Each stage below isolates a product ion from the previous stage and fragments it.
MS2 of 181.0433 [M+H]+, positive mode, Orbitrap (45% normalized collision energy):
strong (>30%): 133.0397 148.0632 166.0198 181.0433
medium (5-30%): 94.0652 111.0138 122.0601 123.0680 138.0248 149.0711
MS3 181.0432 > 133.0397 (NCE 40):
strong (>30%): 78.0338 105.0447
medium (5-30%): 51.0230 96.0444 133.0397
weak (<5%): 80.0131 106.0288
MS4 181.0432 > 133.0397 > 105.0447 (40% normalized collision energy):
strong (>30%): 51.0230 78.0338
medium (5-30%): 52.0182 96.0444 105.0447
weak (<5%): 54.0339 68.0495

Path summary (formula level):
C8H9N2OS+ -(CH4S)-> C7H5N2O+ -(CO)-> C6H5N2+
Top-ranked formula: C8H8N2OS
Structure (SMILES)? COc1ccc2[nH]c(=S)[nH]c2c1
